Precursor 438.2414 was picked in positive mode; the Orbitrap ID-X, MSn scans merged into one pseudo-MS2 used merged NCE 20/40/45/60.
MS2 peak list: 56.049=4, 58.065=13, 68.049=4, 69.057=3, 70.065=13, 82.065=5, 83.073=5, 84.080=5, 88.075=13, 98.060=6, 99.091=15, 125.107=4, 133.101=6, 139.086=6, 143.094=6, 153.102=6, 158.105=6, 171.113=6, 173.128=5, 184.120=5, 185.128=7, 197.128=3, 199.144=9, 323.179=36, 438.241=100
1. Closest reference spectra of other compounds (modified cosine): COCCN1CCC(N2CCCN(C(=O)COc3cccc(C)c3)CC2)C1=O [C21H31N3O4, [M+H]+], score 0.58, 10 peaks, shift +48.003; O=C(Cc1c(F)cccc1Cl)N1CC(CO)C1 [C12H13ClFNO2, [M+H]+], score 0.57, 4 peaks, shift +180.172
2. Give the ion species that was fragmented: [M+H]+
3. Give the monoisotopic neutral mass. 437.2348
4. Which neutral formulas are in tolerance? C25H31F4NO (-0.1 ppm), C17H35F4N3O3S (+1.4 ppm), C22H35N3O4S (-1.6 ppm); 47 CHNOPSFCl formulas within 5 ppm
5. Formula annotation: C22H35N3O4S
6. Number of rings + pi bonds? 7
7. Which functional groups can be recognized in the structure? lactam, methoxy, tertiary amine, sulfonamide, benzene ring
8. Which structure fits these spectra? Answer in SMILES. COCCN1CCC(N2CCCN(S(=O)(=O)c3c(C)c(C)cc(C)c3C)CC2)C1=O
9. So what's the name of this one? 1-(2-METHOXYETHYL)-3-[4-(2,3,5,6-TETRAMETHYLBENZENESULFONYL)-1,4-DIAZEPAN-1-YL]PYRROLIDIN-2-ONE
